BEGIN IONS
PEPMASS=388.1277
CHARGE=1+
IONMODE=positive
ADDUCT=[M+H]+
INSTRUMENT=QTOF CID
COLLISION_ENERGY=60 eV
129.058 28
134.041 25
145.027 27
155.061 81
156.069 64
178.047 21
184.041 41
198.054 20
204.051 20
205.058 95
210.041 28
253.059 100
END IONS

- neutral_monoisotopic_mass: 387.1195
- What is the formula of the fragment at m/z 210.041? C10H5F3N2+
- Elemental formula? C20H16F3N3O2
- Functional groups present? amide; benzene ring; trifluoromethyl
- Structure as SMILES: c1cccc(N(C)C(=O)c2nn(-c3cccc(C(F)(F)F)c3)c(C)cc2=O)c1
